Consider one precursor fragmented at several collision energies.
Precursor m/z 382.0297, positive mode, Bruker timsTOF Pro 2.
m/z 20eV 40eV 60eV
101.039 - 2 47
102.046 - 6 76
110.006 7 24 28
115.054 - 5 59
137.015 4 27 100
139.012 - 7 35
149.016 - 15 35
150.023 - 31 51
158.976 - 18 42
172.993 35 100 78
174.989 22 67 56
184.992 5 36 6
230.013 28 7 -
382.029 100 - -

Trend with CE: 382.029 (C15H14Cl2N5OS+) dominant early, 137.015 (C8H6Cl+) dominant late.
ADDUCT: [M+H]+
FRAGMENTS: 230.013 C10H10Cl2NO+, 172.993 C8H7Cl2+, 158.976 C7H5Cl2+, 137.015 C8H6Cl+, 102.046 C8H6+, 101.039 C8H5+
FORMULA: C15H13Cl2N5OS
SMILES: O=C(Cn1nnc(-c2cccs2)n1)NCCc1ccc(Cl)cc1Cl
NAME: N-[2-(2,4-dichlorophenyl)ethyl]-2-[5-(thiophen-2-yl)-2H-1,2,3,4-tetrazol-2-yl]acetamide
